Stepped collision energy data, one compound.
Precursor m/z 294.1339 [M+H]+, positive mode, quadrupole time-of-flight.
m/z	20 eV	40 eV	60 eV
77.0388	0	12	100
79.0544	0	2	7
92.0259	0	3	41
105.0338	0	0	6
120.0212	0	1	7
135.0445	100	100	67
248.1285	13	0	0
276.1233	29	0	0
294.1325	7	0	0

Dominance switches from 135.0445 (C8H7O2+) to 77.0388 (C6H5+) across the collision energy range.
{"formula": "C15H19NO5", "smiles": "COc1ccccc1C(=O)NCC1(C(=O)O)CCOCC1"}
